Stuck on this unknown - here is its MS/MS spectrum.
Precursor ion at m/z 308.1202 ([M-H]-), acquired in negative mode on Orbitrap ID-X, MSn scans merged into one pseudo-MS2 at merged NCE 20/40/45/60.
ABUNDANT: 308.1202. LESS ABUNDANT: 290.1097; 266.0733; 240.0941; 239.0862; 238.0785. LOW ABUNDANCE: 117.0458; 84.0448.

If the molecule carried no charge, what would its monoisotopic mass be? 309.1277
Which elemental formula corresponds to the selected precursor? C18H15FN3O-
Exercise: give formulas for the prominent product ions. 290.1097 C18H13FN3-; 266.0733 C15H9FN3O-; 240.0941 C14H11FN3-; 238.0785 C14H9FN3-
Composition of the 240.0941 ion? C14H11FN3-
Neutral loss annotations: H2O (water) to 290.1097
Molecular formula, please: C18H16FN3O
Calc. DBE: 12
Compound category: Azoles / Imidazoles
Functional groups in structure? amide, benzene ring, pyridine, imidazole, aryl fluoride
Best-matching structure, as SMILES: Cc1ccn2c(NC(=O)C3CC3)c(-c3ccc(F)cc3)nc2c1
